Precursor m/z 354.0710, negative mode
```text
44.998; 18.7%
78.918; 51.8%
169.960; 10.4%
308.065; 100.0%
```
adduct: [M+HCOO]-
formula: C15H20BrNO
fragments: 308.065 C15H19BrNO-; 78.918 Br-
diagnostic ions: 78.918 = bromide
smiles: O=C(CCC1CCCCC1)Nc1cccc(Br)c1
instrument: Orbitrap ID-X
collision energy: stepped or merged NCE 15/20/60
